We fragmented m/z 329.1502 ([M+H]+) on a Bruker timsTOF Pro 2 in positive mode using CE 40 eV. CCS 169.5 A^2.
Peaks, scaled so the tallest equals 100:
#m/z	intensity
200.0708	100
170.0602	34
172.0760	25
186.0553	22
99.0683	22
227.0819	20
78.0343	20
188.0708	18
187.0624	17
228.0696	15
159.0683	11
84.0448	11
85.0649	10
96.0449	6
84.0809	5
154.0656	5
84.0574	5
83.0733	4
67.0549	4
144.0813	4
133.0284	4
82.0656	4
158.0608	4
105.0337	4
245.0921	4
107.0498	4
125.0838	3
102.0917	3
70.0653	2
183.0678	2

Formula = C18H20N2O4
Groups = amide, benzene ring, pyridine
Smiles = C(=O)(COc1ccc(Oc2ccccn2)cc1)NC1CCCOC1
